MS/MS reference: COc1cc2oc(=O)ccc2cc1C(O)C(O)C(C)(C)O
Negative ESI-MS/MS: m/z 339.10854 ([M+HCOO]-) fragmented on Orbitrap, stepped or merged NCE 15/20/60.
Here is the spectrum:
STRONG (above 30% of base peak): 44.99787 | MEDIUM (5-30%): 261.07565 [C14H13O5-] / 203.03458 [C11H7O4-] / 189.01900 [C10H5O4-] / 175.03962 [C10H7O3-] | WEAK (below 5%): 339.10703 / 161.02414 [C9H5O3-]
